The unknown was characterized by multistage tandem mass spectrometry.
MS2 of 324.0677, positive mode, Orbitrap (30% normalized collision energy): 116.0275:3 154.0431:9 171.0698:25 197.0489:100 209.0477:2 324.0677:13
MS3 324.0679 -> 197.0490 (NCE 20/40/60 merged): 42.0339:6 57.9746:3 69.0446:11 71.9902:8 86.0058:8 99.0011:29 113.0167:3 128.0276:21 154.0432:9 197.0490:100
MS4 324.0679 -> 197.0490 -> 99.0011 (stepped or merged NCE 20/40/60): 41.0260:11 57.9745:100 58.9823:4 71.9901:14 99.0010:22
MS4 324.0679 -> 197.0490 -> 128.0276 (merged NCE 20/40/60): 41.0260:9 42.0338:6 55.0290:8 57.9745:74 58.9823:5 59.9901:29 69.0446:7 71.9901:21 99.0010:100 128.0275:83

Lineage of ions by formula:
C13H15ClN5OS+ -(C6H6ClN)-> C7H9N4OS+ -(C4H6N2O)-> C3H3N2S+
C13H15ClN5OS+ -(C6H6ClN)-> C7H9N4OS+ -(C3H3NO)-> C4H6N3S+
{"adduct": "[M+H]+", "formula": "C13H14ClN5OS", "smiles": "Cc1nnc(N2CC(NC(=O)Nc3cccc(Cl)c3)C2)s1"}
